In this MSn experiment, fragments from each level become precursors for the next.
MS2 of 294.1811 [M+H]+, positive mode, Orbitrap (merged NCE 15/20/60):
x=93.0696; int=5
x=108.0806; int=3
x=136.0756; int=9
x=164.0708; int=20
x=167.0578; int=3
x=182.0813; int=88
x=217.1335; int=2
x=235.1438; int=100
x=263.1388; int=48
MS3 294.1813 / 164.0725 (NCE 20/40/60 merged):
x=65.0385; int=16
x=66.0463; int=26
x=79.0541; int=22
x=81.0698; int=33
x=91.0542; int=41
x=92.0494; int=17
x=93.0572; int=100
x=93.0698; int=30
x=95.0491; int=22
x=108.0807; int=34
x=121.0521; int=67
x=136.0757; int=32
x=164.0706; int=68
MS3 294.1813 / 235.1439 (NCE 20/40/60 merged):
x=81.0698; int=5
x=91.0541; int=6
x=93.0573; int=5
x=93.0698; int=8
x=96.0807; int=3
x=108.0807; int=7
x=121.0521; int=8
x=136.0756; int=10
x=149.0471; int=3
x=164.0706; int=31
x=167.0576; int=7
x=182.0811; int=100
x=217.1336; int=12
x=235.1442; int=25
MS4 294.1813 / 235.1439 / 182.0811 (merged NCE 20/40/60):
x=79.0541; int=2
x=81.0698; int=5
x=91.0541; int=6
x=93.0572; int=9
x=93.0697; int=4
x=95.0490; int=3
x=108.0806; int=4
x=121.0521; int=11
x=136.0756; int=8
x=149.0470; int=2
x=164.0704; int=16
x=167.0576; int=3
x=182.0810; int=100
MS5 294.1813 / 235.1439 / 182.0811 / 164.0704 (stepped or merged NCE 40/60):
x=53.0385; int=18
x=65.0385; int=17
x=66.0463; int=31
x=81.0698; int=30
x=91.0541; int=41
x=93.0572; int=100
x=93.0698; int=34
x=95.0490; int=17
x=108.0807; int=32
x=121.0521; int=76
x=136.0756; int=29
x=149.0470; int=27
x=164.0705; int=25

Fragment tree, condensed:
C15H24N3O3+, minus C2H5NO gives C13H19N2O2+
- Formula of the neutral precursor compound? C15H23N3O3
- Connectivity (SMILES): CNC(=O)C(NC(=O)c1ccc(C(C)C)[nH]c1=O)C(C)C
